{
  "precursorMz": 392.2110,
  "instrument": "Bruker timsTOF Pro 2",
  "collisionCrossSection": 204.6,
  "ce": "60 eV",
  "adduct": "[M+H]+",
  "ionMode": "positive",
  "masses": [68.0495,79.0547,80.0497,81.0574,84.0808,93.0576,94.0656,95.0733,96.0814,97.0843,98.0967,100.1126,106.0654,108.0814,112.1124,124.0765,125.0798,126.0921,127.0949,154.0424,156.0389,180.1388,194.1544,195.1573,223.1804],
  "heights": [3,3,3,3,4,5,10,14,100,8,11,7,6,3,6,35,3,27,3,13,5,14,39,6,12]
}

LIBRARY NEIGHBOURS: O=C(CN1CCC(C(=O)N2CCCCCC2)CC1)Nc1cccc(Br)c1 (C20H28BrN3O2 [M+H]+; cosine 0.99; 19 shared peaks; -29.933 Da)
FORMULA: C21H30ClN3O2
FRAGMENTS: 194.1544 C12H20NO+; 124.0765 C7H10NO+; 96.0814 C6H10N+
SMILES: Cc1ccc(NC(=O)CN2CCC(C(=O)N3CCCCCC3)CC2)cc1Cl
